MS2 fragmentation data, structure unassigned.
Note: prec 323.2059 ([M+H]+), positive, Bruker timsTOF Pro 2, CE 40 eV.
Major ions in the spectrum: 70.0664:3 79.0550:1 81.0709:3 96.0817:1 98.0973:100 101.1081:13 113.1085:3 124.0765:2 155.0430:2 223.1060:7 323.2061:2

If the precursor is [M+H]+, then M = 323.2059 - 1.0073 = 322.1986 Da.
Mass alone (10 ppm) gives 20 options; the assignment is C14H25F3N4O, error +1.8 ppm, RDBE 3.
Fragment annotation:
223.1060 C9H14F3N2O+, loss of C5H12N2
113.1085 C6H13N2+, loss of C8H13F3N2O
101.1081 C5H13N2+, loss of C9H13F3N2O
98.0973 C6H12N+, loss of C8H14F3N3O
81.0709 C6H9+, loss of C8H17F3N4O
The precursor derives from 3-methyl-4-(4-methylpiperazin-1-yl)-N-(2,2,2-trifluoroethyl)piperidine-1-carboxamide (C14H25F3N4O), SMILES C1CN(C2CCN(C(=O)NCC(F)(F)F)CC2C)CCN1C.
Configuration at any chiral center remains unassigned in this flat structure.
